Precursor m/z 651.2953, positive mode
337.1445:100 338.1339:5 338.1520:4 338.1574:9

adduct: [2M+Na]+
formula: C17H19FN4O
instrument: Bruker timsTOF Pro 2
collision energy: 20 eV
ccs: 240.3
